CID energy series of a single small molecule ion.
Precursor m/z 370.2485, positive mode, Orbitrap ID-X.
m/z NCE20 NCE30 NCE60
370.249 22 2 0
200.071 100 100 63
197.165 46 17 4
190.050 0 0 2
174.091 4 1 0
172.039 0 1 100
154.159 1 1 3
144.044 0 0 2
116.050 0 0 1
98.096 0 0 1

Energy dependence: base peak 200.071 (C12H10NO2+) at low CE -> 172.039 (C10H6NO2+) at high CE.
Identify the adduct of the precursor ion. [M+H]+. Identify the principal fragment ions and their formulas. 200.071 C12H10NO2+, 197.165 C11H21N2O+, 172.039 C10H6NO2+. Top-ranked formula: C22H31N3O2. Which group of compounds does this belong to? Organoheterocyclic compounds > Indoles and derivatives > Indolecarboxylic acids and derivatives. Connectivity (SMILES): CCCCN1CCC(CNC(=O)c2c3n(c4ccccc24)CCCO3)CC1. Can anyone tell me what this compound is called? Piboserod.
